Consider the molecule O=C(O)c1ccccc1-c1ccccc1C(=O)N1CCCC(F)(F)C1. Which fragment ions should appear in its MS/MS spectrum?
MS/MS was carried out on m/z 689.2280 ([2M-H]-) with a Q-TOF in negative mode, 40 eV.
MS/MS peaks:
dominant [>30%]: 344.1103
intermediate [5-30%]: 179.0517
minor [<5%]: 120.0638,180.0612
